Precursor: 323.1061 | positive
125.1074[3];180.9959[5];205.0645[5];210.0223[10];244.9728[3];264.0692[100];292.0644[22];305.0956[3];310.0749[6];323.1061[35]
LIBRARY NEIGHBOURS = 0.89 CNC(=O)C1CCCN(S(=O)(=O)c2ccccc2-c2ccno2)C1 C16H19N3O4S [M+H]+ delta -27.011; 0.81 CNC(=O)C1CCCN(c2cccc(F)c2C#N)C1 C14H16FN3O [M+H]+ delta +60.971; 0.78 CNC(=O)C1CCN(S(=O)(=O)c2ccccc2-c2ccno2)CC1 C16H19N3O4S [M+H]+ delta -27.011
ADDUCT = [M+H]+
FORMULA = C15H18N2O4S
FRAGMENTS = 292.0644 C14H14NO4S+, 264.0692 C13H14NO3S+, 210.0223 C9H8NO3S+
GROUPS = amide, sulfonamide, benzene ring, piperidine, furan
SMILES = c12cccc(S(=O)(=O)N3CCCC(C(=O)NC)C3)c1occ2
INSTRUMENT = Orbitrap ID-X
COLLISION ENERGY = 20% (normalized)
